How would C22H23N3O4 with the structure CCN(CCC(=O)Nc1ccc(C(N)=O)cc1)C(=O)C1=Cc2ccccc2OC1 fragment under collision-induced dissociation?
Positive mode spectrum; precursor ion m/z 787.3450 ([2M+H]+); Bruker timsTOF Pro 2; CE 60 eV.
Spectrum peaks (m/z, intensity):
159.045 999
258.113 153
161.071 25
115.055 22
CCS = 270.7
